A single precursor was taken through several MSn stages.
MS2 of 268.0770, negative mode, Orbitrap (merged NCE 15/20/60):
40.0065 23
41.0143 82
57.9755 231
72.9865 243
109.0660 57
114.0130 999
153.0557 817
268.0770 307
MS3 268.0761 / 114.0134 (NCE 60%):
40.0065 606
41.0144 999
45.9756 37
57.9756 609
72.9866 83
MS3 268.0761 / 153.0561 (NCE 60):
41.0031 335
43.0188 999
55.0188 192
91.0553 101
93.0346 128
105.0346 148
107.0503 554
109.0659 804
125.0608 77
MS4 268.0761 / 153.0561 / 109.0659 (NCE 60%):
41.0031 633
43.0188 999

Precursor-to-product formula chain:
C11H14N3O3S-, minus C8H10O3 gives C3H4N3S-
C11H14N3O3S-, minus C3H5N3S gives C8H9O3-, minus CO2 gives C7H9O-
1. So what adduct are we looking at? [M-H]-
2. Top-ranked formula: C11H15N3O3S
3. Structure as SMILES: Cc1nnc(NC(=O)C2CCCCC2C(=O)O)s1
